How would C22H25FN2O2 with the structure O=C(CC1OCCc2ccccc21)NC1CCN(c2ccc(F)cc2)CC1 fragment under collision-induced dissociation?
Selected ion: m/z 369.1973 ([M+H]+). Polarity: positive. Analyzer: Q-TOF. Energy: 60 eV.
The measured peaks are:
- major (30-100%): 105.0708, 133.0658
- moderate (5-30%): 77.0395, 79.0554, 91.0553, 103.0552, 115.0552, 122.0410 [C7H5FN+], 124.0566 [C7H7FN+], 150.0721 [C9H9FN+], 178.1035 [C11H13FN+]
- minor (0-5%): 95.0300 [C6H4F+], 129.0707, 163.0798 [C10H10FN+], 176.0875 [C11H11FN+]
CCS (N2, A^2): 183.0
